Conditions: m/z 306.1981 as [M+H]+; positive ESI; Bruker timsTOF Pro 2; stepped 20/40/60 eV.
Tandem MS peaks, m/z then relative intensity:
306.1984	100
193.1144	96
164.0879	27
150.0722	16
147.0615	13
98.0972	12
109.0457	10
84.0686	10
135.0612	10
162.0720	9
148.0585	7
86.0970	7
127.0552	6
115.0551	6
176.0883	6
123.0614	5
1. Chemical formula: C17H24FN3O
2. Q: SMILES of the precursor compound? O=C(CN1CCNCC1c1cccc(F)c1)N1CCCCC1
